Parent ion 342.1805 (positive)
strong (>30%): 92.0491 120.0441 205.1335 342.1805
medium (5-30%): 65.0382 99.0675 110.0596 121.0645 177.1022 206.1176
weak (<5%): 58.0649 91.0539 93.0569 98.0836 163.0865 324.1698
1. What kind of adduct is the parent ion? [M+H]+
2. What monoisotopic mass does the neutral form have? 341.1739
3. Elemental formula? C19H23N3O3
4. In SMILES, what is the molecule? Cc1cccc(OCC(=O)NCCCNC(=O)c2ccc(C)nc2)c1
5. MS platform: Orbitrap ID-X
6. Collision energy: merged NCE 20/30/60
